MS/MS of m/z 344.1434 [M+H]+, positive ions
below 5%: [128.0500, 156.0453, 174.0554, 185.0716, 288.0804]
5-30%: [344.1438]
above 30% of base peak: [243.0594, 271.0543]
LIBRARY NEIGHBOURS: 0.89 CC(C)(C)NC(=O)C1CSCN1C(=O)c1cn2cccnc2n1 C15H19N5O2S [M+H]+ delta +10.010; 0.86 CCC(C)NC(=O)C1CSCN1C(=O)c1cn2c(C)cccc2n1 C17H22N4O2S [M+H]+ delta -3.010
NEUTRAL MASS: 343.1354
FORMULA: C18H21N3O2S
PRECURSOR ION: C18H22N3O2S+
SMILES: CC(C)(C)NC(=O)C1CSCN1C(=O)c1nccc2ccccc12
INSTRUMENT: Bruker timsTOF Pro 2
COLLISION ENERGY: 20 eV
CCS: 181.4
